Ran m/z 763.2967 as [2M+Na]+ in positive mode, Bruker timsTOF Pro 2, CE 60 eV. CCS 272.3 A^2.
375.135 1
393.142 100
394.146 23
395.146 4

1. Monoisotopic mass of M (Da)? 370.1529
2. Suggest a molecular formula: C20H22N2O5
